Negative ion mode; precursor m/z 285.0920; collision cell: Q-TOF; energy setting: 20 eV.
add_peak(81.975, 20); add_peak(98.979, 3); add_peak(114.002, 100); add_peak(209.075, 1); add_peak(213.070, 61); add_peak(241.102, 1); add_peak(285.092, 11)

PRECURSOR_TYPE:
[M-H]-
Which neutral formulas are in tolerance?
C20H14O2 (-0.4 ppm), C12H18N2O4S (+1.9 ppm), C10H20F2N2OS2 (+2.7 ppm), C9H17ClF2N4O2 (-5.4 ppm), C12H15FN2O5 (+9.7 ppm); 42 CHNOPSFCl formulas within 10 ppm
Assigned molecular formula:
C12H18N2O4S
Top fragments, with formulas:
213.070 C9H13N2O2S-, 114.002 C4H4NOS-, 81.975 C3NS-
What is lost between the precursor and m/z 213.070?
C3H4O2
Double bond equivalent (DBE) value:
5
Detected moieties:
carboxylic acid; amide; methoxy
Report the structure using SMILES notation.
O=C(O)CCN(CC(C)C)C(=O)c1cc(OC)ns1
